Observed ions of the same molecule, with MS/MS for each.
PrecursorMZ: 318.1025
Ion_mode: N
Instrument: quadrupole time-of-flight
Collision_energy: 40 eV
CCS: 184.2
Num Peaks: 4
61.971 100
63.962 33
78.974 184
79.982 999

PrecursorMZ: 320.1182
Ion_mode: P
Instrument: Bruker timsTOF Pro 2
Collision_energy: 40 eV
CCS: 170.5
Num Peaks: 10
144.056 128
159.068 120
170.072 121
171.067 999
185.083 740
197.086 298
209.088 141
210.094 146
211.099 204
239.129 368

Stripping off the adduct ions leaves 319.1098 from 318.1025 as [M-H]-, 319.1109 from 320.1182 as [M+H]+.
Formula	C14H17N5O2S
Fragments	from the [M+H]+ precursor, 239.129 C14H15N4+; 211.099 C12H11N4+; 185.083 C10H9N4+; 171.067 C9H7N4+; 144.056 C8H6N3+
Smiles	N#Cc1c(N2CCC(CS(N)(=O)=O)CC2)nc2ccccn12
